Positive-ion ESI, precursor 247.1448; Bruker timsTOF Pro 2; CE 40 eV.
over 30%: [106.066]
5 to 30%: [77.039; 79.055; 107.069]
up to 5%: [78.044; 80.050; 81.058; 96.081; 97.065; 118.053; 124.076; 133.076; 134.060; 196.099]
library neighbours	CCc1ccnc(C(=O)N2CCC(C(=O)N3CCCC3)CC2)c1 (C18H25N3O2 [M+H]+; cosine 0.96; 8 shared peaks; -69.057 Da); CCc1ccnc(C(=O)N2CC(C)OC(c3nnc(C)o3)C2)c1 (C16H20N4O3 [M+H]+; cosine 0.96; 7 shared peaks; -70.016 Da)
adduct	[M+H]+
formula	C14H18N2O2
smiles	C=CC1OCCC1NC(=O)c1cc(CC)ccn1
